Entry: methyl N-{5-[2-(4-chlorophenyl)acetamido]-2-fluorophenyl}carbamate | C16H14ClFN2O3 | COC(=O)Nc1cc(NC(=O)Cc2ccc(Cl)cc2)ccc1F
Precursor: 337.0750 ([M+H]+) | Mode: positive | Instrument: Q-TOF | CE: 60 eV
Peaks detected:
83.0293 (9), 89.0386 (15, C7H5+), 98.0402 (16), 98.9999 (7), 105.0452 (6, C6H5N2+), 106.0287 (3), 110.0403 (17, C6H5FN+), 111.0479 (28, C6H6FN+), 125.0155 (100, C7H6Cl+), 125.0512 (5, C6H6FN2+), 133.0396 (4, C7H5N2O+), 153.0463 (10)
